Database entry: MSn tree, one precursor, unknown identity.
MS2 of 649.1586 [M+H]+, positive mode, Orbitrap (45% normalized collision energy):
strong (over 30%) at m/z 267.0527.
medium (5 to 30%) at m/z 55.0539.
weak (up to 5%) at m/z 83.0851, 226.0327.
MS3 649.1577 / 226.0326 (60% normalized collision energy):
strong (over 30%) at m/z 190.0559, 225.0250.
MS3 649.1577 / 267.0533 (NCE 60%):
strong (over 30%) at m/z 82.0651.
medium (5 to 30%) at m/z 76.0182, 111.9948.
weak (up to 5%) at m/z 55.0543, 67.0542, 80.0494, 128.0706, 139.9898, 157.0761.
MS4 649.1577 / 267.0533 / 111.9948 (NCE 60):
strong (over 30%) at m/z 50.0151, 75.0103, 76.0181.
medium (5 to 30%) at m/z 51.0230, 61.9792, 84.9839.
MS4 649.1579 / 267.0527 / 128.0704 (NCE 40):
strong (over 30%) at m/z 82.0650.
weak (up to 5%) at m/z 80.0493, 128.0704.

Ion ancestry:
C29H35Cl2N6O3S2+, minus C17H23ClN4S2 gives C12H12ClN2O3+, minus C7H9NO3 gives C5H3ClN+
C29H35Cl2N6O3S2+, minus C17H23ClN4S2 gives C12H12ClN2O3+, minus C6H2ClNO gives C6H10NO2+
Which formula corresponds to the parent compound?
C29H34Cl2N6O3S2
Molecule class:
Piperazines
Structure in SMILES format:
N1(c2ncc(C(=O)Nc3nc(-c4cc(Cl)cs4)c(N4CCN(C5CCCCC5)CC4)s3)cc2Cl)CCC(C(=O)O)CC1
Library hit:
Avatrombopag
